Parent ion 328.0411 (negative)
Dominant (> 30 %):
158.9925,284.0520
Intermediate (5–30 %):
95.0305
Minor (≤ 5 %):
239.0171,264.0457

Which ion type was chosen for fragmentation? [M-H]-
If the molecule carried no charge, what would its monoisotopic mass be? 329.0482
Determine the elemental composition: C12H12FN3O5S
Which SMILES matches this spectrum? O=C(O)c1ccc(S(=O)(=O)Nc2cnn(CCO)c2)cc1F
Instrument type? Bruker timsTOF Pro 2
Collision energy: 20/40/60 eV combined
CCS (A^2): 160.6
